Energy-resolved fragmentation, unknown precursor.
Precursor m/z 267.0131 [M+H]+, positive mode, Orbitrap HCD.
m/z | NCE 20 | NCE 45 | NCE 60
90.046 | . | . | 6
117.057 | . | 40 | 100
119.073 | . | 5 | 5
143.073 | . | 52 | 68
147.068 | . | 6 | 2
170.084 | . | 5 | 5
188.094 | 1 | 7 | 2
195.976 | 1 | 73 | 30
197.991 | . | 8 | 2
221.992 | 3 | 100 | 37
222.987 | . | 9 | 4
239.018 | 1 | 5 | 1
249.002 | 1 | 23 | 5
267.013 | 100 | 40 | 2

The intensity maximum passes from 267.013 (C11H12BrN2O+) at low energy to 117.057 (C8H7N+) at high energy.
{"fragments": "249.002 C11H10BrN2+, 221.992 C10H9BrN+, 195.976 C8H7BrN+, 143.073 C10H9N+, 117.057 C8H7N+", "formula": "C11H11BrN2O", "smiles": "N1=C(C)c2ccc(Br)cc2NC(=O)C1C"}
